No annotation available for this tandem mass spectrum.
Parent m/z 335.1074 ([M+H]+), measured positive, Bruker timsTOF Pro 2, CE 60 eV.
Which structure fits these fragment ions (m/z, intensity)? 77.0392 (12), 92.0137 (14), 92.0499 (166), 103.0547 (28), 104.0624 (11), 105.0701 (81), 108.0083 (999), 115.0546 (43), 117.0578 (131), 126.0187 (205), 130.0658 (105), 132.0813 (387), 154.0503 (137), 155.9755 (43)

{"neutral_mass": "334.0987", "precursor_ion": "C16H19N2O4S+", "formula": "C16H18N2O4S", "rdbe": "9", "smiles": "C1Cc2ccccc2CN1S(=O)(=O)c1cc(C(=O)O)n(CC)c1"}
